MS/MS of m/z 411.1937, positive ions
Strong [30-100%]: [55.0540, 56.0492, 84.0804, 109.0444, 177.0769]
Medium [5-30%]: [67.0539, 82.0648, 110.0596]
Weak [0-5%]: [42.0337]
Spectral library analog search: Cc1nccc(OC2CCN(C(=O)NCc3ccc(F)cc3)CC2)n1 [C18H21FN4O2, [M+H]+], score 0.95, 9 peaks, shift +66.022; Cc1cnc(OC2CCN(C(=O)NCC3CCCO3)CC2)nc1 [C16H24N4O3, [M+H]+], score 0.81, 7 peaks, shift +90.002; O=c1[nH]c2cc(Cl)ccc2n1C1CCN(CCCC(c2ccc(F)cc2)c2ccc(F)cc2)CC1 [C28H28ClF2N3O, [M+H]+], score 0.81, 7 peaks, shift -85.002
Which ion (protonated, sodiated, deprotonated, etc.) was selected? [M+H]+
Write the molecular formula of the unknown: C21H23FN6O2
Top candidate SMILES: Cn1cc(-c2cnc(OC3CCN(C(=O)NCc4ccc(F)cc4)CC3)nc2)cn1
Which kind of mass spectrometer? Orbitrap ID-X
Collision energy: NCE 60%
